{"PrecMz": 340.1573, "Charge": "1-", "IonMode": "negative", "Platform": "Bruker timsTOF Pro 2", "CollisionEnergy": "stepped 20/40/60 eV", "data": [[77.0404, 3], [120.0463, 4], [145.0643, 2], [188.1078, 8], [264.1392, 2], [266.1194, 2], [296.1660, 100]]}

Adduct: [M-H]-
Candidate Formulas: C21H19N5 (+1.6 ppm), C20H23NO4 (+5.5 ppm), C12H27N3O6S (+7.4 ppm), C15H24ClN5O2 (+8.0 ppm); 40 CHNOPSFCl formulas within 10 ppm
Formula: C20H23NO4
Neutral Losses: CO2 (carbon dioxide) to 296.1660
Rdbe: 10
Smiles: c1cccc(C(C)(CC(=O)NC(C)c2ccccc2OC)C(=O)O)c1
